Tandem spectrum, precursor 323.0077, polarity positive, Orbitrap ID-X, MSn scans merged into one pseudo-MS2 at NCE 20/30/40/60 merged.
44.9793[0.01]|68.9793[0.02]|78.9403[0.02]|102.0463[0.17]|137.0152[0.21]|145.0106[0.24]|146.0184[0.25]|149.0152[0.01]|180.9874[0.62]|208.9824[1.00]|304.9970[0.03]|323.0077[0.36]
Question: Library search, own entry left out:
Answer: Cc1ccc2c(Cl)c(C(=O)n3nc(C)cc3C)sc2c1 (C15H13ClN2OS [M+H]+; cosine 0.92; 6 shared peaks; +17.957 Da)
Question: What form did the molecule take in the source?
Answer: [M+H]+
Question: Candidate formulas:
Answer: C6H13Cl2FN6S2 (0.0 ppm), C9H8F2N4O3S2 (-0.5 ppm), C14H11ClN2OS2 (+0.9 ppm), C11H3F5N2O4 (-2.7 ppm), C13H7ClF4O3 (-4.8 ppm); 50 CHNOPSFCl formulas within 5 ppm
Question: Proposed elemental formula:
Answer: C14H11ClN2OS2
Question: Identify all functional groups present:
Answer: amide; benzene ring; thiophene; thiazole; aryl chloride
Question: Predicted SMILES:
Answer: Cc1ccc2c(Cl)c(C(=O)Nc3nc(C)cs3)sc2c1
